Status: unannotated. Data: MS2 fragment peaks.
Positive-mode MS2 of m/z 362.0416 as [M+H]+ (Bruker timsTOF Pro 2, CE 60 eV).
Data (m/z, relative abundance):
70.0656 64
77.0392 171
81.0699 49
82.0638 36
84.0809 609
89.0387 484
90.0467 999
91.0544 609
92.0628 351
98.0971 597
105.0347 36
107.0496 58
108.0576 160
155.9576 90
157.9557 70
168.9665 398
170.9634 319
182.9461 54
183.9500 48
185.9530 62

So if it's [M+H]+, the molecule itself is 362.0416 - 1.0073 = 361.0343 Da.
Elemental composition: C14H20BrNO3S, -1.1 ppm, RDBE 5.
Here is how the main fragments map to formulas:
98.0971 C6H12N+, loss of C8H9BrO3S
92.0628 C7H8+, loss of C7H13BrNO3S
91.0544 C7H7+, loss of C7H14BrNO3S
90.0467 C7H6+, loss of C7H15BrNO3S
89.0387 C7H5+, loss of C7H16BrNO3S
84.0809 C5H10N+, loss of C9H11BrO3S; tetrahydropyridinium (piperidine type)
81.0699 C6H9+, loss of C8H12BrNO3S
77.0392 C6H5+, loss of C8H16BrNO3S; phenyl
70.0656 C4H8N+, loss of C10H13BrO3S
Assign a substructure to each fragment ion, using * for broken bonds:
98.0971 *N1CCCC(C)C1
84.0809 *C1CCCN(*)C1
81.0699 *CCCC(C)C*
Compound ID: 1-(5-bromo-2-methoxy-4-methylbenzenesulfonyl)-3-methylpiperidine; molecular formula C14H20BrNO3S; SMILES COc1cc(C)c(Br)cc1S(=O)(=O)N1CCCC(C)C1
